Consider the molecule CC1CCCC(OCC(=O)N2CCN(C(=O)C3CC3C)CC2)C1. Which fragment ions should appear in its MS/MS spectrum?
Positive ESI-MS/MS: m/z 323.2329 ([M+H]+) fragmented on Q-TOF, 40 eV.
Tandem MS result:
# mass/charge;rel_int;assignment
83.050;1.00;C5H7O+
145.098;0.56;C6H13N2O2+
87.092;0.18;C4H11N2+
97.102;0.13;C7H13+
102.055;0.10;C4H8NO2+
113.071;0.05;C5H9N2O+
128.071;0.03;C6H10NO2+
